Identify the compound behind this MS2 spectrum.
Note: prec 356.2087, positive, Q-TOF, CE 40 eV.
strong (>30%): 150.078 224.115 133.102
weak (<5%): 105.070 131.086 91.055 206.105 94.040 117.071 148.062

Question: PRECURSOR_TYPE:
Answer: [M+H]+
Question: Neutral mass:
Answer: 355.2008
Question: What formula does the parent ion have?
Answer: C19H26N5O2+
Question: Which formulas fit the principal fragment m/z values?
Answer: 224.115 C9H14N5O2+, 150.078 C6H8N5+, 133.102 C10H13+, 131.086 C10H11+, 105.070 C8H9+
Question: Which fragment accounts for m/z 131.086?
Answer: C10H11+
Question: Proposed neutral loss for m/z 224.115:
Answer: C10H12
Question: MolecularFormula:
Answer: C19H25N5O2
Question: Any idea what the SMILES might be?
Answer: Cc1ccc(C)c(C(C)N(C)c2ncnc3c2ncn3C(CO)CO)c1
